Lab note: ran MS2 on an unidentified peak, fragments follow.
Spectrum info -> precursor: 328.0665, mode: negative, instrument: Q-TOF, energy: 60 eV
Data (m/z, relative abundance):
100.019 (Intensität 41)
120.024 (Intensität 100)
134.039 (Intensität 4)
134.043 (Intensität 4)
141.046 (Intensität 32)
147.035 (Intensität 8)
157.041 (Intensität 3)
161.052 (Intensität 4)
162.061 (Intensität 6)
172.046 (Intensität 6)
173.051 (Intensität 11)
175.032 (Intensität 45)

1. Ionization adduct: [M-H]-
2. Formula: C17H13ClFN3O
3. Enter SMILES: Cc1c(NC(=O)c2cccc(Cl)c2)cnn1-c1ccccc1F
